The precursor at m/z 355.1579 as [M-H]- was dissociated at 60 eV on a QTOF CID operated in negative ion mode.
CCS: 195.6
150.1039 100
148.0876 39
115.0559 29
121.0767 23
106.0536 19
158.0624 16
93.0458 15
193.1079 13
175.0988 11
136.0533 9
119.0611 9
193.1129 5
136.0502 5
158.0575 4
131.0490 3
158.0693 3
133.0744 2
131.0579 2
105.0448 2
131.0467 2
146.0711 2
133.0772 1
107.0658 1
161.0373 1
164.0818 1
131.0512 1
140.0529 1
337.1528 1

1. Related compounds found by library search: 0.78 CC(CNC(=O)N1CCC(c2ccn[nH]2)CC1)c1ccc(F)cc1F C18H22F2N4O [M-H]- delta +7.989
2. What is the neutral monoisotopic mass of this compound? 356.1649
3. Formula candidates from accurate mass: C19H21FN4O2 (+0.9 ppm), C12H29N4O4PS (+1.3 ppm), C18H25FO6 (+4.7 ppm), C14H27F2N2O4P (-6.9 ppm), C14H19F3N8 (-9.3 ppm); 61 CHNOPSFCl formulas within 10 ppm
4. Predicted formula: C19H21FN4O2
5. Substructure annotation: amide, benzene ring, piperidine, imidazole, aryl fluoride
6. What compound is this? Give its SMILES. NC(=O)c1c[nH]c(C2CCN(C(=O)C3CC3c3ccccc3F)CC2)n1
7. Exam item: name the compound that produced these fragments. rac-2-{1-[(1R,2R)-2-(2-fluorophenyl)cyclopropanecarbonyl]piperidin-4-yl}-1H-imidazole-4-carboxamide
